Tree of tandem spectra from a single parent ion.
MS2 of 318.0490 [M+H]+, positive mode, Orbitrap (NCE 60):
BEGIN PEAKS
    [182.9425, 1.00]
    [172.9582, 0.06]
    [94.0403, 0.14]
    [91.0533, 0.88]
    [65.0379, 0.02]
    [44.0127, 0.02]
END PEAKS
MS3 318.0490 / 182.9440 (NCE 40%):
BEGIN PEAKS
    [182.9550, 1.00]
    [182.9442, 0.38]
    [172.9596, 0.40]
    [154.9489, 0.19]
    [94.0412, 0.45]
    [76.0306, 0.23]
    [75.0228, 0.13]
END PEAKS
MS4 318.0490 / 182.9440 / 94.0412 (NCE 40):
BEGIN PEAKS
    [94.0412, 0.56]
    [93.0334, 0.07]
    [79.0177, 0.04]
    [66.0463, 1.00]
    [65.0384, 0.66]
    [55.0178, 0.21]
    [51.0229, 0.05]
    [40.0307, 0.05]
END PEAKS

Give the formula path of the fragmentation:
C16H17BrNO+, minus C9H13N gives C7H4BrO+
Formula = C16H16BrNO
Smiles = O=C(NCCCc1ccccc1)c1ccccc1Br
